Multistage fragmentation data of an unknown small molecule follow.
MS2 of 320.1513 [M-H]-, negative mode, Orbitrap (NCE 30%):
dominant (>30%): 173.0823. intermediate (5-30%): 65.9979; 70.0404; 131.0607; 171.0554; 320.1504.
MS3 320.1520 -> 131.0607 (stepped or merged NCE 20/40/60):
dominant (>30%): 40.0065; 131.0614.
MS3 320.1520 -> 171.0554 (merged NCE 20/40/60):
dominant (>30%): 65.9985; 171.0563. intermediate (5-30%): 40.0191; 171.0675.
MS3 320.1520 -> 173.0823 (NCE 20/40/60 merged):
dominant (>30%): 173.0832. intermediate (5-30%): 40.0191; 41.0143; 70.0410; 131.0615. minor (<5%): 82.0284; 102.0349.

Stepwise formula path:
C18H18N5O- -(C8H11N3)-> C10H7N2O-
C18H18N5O- -(C9H9NO)-> C9H9N4-
Suggest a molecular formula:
C18H19N5O
Annotation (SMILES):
C(=O)(Nc1ccc(C)c(C)c1)c1nnn(Cc2ccccc2)c1N
